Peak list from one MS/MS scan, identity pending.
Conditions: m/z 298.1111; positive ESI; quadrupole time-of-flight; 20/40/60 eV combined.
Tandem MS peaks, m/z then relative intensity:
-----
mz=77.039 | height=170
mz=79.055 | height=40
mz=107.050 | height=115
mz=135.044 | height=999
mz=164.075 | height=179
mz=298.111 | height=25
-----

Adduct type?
[M+H]+
Empirical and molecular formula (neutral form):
C14H19NO4S
Functional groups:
amide; phenol; benzene ring
Deduced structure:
Oc1ccc(C)cc1C(=O)N1CCC(C)S(=O)(=O)CC1
Exam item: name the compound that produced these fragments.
4-(2-hydroxy-5-methylbenzoyl)-7-methyl-1lambda6,4-thiazepane-1,1-dione
